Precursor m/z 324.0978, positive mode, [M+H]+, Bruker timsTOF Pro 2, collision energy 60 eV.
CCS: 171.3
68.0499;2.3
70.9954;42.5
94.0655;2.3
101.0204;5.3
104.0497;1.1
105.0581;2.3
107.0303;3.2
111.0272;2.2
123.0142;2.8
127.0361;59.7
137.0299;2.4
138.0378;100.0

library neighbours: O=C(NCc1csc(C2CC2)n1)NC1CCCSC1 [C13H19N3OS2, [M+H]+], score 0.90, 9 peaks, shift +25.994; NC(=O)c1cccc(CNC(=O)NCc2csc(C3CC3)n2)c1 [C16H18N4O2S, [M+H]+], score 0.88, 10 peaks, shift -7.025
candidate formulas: C15H15F2N3OS (+0.4 ppm), C10H19ClN5O3P (-2.7 ppm), C11H15F2N3O6 (-7.3 ppm); 66 CHNOPSFCl formulas within 10 ppm
formula: C15H15F2N3OS
groups: urea; benzene ring; thiazole; aryl fluoride
smiles: c1sc(C2CC2)nc1CNC(=O)NCc1cc(F)ccc1F
